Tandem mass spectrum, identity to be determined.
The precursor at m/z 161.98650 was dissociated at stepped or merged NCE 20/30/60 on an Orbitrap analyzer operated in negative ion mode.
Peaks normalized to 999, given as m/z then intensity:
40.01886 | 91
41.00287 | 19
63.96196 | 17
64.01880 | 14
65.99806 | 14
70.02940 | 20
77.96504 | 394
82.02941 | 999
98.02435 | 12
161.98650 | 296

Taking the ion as [M-H]-, the neutral mass is 161.98650 + 1.0073 = 162.9938 Da.
Accurate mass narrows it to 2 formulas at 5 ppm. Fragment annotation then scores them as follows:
C7H2ClN3 +0.3 ppm, 0%
C4H5NO4S -0.9 ppm, 100%
m/z 82.02941 -> C4H4NO- (from C4H5NO4S); no match within C7H2ClN3.
Top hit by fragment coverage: C4H5NO4S [-0.9 ppm, RDBE 3]
Identify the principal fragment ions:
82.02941 C4H4NO-, loss of O3S
77.96504 NO2S-, loss of C4H4O2
40.01886 C2H2N-, loss of C2H2O4S
Chemical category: Organic sulfuric acids and derivatives
Top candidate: Acesulfame, C4H5NO4S, SMILES CC1=CC(=O)NS(=O)(=O)O1
